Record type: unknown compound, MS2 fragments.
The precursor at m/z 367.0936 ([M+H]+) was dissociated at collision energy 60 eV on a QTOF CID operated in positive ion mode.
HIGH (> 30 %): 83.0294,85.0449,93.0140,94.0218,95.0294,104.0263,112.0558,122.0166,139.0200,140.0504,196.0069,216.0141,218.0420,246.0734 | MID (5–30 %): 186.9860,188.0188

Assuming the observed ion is [M+H]+, M is 367.0936 - 1.0073 = 366.0863 Da.
Mass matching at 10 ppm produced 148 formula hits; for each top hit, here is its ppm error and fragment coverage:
C14H17F3N2O4S +0.6 ppm, 100%
C11H12FN10O2P -0.8 ppm, 100%
C12H12ClFN10O -1.3 ppm, 100%
C10H16F2N8OS2 +1.8 ppm, 100%
C17H16F2N2O3S +3.7 ppm, 100%
While C17H16F2N2O3S and C14H17F3N2O4S explain an equal share of the peaks, the assignment goes to C17H16F2N2O3S (+3.7 ppm, RDBE 10).
Interpretation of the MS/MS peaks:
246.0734 C14H10F2NO+, loss of C3H7NO2S
216.0141 C8H7FNO3S+, loss of C9H10FN
122.0166 C7H3FO+, loss of C10H14FN2O2S
95.0294 C6H4F+, loss of C11H13FN2O3S
93.0140 C6H2F+, loss of C11H15FN2O3S
Fragments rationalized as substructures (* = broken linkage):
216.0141 *C(=O)c1ccc(F)c(S(=O)(=O)NC)c1
122.0166 *C(=O)c1ccc(F)c(*)c1
Compound: CNS(=O)(=O)c1cc(C(=O)N2CCCc3cc(F)ccc32)ccc1F; Formula: C17H16F2N2O3S
